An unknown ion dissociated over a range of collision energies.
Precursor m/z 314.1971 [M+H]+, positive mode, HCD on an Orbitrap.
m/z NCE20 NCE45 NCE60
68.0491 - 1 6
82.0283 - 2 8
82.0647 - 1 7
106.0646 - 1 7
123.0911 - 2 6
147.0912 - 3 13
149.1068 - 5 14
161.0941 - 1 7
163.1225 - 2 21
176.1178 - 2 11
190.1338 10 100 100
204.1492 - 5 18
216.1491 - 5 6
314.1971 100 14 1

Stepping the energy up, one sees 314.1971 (C17H24N5O+) lose its lead to 190.1338 (C11H16N3+).
{"fragments": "204.1492 C12H18N3+; 190.1338 C11H16N3+; 176.1178 C10H14N3+; 149.1068 C9H13N2+; 147.0912 C9H11N2+", "formula": "C17H23N5O", "name": "2-cyclopropyl-4,5-dimethyl-6-{4-[(1,3-oxazol-4-yl)methyl]piperazin-1-yl}pyrimidine", "smiles": "Cc1nc(C2CC2)nc(N2CCN(Cc3cocn3)CC2)c1C"}
